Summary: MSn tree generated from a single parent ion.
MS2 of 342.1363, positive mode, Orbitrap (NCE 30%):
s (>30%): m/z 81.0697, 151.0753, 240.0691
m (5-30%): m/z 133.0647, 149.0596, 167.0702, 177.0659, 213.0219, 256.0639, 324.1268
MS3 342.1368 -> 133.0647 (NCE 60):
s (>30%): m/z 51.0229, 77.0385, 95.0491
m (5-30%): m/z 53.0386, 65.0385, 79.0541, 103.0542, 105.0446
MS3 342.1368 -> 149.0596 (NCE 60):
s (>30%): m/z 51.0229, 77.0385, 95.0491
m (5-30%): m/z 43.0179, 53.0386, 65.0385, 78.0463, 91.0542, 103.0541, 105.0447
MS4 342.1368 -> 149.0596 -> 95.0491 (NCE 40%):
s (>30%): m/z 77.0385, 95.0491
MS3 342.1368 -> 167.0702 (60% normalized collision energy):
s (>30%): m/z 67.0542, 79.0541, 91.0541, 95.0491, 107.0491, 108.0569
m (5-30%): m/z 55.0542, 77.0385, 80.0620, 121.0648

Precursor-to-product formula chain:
C16H24NO5S+ -(C7H15NO4S)-> C9H9O+
C16H24NO5S+ -(C7H15NO3S)-> C9H9O2+ -(C3H2O)-> C6H7O+
{"adduct": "[M+H]+", "formula": "C16H23NO5S", "smiles": "Cc1cc(C(=O)O)cc(S(=O)(=O)N(C)CC2CCCOC2)c1C"}
